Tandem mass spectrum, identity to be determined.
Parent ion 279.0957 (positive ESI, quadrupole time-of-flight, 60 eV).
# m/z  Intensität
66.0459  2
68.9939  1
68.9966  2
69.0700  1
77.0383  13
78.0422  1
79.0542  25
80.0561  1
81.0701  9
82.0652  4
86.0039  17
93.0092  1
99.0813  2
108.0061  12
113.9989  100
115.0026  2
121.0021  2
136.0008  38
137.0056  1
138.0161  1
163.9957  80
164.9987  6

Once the [M+H]+ adduct is accounted for, M = 279.0957 - 1.0073 = 278.0884 Da.
We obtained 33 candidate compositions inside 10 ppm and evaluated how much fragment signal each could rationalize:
C14H15FN2OS -1.8 ppm, 80%
C11H13F3N2O3 +2.1 ppm, 96%
C8H15ClN6O3 -3.6 ppm, 91%
C7H12F2N8S +3.8 ppm, 86%
C9H18N4O2S2 +4.7 ppm, 90%
The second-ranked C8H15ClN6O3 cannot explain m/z 68.9939, whereas C11H13F3N2O3 assigns it as CF3+.
Fragment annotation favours C11H13F3N2O3, with a +2.1 ppm error and RDBE of 5.
Fragment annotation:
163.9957 C5HF3NO2+, loss of C6H13NO
136.0008 C4HF3NO+, loss of C7H13NO2
108.0061 C3HF3N+, loss of C8H13NO3
82.0652 C5H8N+, loss of C6H6F3NO3
81.0701 C6H9+, loss of C5H5F3N2O3
79.0542 C6H7+, loss of C5H7F3N2O3
77.0383 C6H5+, loss of C5H9F3N2O3
Cleavage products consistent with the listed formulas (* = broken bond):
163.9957 *C(=O)c1ncoc1C(F)(F)F
136.0008 *c1ncoc1C(F)(F)F
82.0652 *CC1(CN*)CC1
81.0701 *CCC1(C*)CC1
Pretty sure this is O=C(NCC1(CCO)CC1)c1ncoc1C(F)(F)F - formula checks out as C11H13F3N2O3.
